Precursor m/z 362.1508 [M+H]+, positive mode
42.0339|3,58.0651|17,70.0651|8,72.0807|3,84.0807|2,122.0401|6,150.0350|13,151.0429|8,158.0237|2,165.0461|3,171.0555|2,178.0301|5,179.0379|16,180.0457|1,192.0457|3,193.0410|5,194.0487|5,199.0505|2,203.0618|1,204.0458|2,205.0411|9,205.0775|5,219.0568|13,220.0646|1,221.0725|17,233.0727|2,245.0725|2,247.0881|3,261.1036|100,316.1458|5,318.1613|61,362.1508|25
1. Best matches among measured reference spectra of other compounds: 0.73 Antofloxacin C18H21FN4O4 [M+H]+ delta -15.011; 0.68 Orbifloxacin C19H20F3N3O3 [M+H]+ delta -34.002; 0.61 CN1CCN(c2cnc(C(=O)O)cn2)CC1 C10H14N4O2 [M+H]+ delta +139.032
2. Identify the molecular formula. C18H20FN3O4
3. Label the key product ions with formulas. 318.1613 C17H21FN3O2+; 261.1036 C14H14FN2O2+; 221.0725 C11H10FN2O2+; 219.0568 C11H8FN2O2+; 205.0411 C10H6FN2O2+; 179.0379 C9H6FNO2+; 70.0651 C4H8N+; 58.0651 C3H8N+
4. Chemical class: Organoheterocyclic compounds > Quinolines and derivatives > Quinoline carboxylic acids
5. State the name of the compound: Levofloxacin
6. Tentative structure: CC1COc2c(N3CCN(C)CC3)c(F)cc3c(=O)c(C(=O)O)cn1c23
7. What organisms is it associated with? Streptomyces hygroscopicus
8. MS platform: Orbitrap ID-X, MSn scans merged into one pseudo-MS2
9. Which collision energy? stepped or merged NCE 20/30/40/60
